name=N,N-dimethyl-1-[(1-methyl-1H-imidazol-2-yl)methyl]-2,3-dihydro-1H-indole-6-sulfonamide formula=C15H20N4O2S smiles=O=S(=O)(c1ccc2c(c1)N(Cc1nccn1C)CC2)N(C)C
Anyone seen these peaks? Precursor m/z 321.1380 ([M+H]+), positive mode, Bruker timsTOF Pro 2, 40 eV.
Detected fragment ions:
95.0609 100
131.0735 6
211.1106 2
212.1183 9
239.0858 13
CCS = 175.5
